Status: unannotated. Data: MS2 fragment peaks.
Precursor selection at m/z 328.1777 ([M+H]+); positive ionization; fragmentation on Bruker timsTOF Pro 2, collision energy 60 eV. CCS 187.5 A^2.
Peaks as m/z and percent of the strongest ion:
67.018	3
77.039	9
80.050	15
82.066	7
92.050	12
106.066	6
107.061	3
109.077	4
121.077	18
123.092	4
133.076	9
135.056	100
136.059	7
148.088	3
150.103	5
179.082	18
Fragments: 179.082 C9H11N2O2+, 150.103 C8H12N3+, 135.056 C7H7N2O+, 133.076 C8H9N2+, 123.092 C7H11N2+, 121.077 C7H9N2+, 106.066 C7H8N+, 92.050 C6H6N+
Formula: C17H21N5O2
Rdbe: 10
Smiles: CC1Cc2c(C(=O)N3CCc4nc(C)ncc4C3)n[nH]c2C(C)O1
